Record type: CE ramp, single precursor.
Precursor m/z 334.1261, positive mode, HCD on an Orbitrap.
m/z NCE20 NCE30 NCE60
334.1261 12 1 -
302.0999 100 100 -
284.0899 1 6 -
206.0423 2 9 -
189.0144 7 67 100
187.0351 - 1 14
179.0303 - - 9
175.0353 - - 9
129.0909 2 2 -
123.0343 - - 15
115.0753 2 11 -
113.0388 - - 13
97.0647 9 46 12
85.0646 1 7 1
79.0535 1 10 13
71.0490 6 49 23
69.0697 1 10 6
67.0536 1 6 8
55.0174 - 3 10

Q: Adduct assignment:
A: [M+H]+
Q: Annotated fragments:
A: 302.0999 C14H15F3NO3+, 115.0753 C6H11O2+, 97.0647 C6H9O+, 71.0490 C4H7O+, 55.0174 C3H3O+
Q: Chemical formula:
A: C15H18F3NO4
Q: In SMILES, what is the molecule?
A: COCC(NC(=O)c1ccc(OC(F)(F)F)cc1)C1CCCO1
Q: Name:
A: N-[2-methoxy-1-(oxolan-2-yl)ethyl]-4-(trifluoromethoxy)benzamide
